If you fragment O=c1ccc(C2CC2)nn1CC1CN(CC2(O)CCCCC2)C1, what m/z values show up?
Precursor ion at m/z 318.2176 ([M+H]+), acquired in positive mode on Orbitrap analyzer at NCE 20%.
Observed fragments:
big peaks, 30-100%: m/z 318.217 [C18H28N3O2+]
mid-size peaks, 5-30%: m/z 124.112 [C8H14N+] 142.122 [C8H16NO+] 191.118 [C11H15N2O+] 207.113 300.207 [C18H26N3O+]
small peaks, 0-5%: m/z 164.143 [C11H18N+]
